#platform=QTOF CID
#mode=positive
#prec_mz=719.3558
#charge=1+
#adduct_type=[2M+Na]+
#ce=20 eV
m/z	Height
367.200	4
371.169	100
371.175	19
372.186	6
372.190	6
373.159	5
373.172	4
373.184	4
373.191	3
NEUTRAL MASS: 348.1831
FORMULA: C14H28N4O4S
